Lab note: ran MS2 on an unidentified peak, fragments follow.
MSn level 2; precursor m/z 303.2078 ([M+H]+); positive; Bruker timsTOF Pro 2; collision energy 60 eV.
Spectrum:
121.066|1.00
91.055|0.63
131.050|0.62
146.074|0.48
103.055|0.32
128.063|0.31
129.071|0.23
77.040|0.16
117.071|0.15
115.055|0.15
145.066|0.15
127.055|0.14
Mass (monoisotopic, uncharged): 302.1994. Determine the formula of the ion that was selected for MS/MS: C18H27N2O2+. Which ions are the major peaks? 131.050 C9H7O+; 121.066 C8H9O+; 91.055 C7H7+. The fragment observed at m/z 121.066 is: C8H9O+. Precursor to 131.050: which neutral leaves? C9H20N2O. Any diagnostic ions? 91.055 = benzyl/tropylium, 77.040 = phenyl. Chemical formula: C18H26N2O2. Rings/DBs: 7. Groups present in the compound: methoxy, urea, benzene ring. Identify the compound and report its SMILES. COc1ccc(C(NC(=O)N(C(C)C)C2CC2)C2CC2)cc1.
